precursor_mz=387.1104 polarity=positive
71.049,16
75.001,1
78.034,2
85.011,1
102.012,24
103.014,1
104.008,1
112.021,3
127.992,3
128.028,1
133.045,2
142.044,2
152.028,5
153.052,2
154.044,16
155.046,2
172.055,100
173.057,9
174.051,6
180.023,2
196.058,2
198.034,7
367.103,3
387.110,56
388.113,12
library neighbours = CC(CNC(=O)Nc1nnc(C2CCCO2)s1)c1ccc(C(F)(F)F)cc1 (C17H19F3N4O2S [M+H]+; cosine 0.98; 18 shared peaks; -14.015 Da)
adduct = [M+H]+
formula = C16H17F3N4O2S
fragments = 152.028 C6H6N3S+; 102.012 C2H4N3S+; 71.049 C4H7O+
rdbe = 9
smiles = N(C(=O)NCCc1ccc(C(F)(F)F)cc1)c1nnc(C2CCCO2)s1
instrument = Bruker timsTOF Pro 2
collision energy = 20/40/60 eV combined
ccs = 177.2
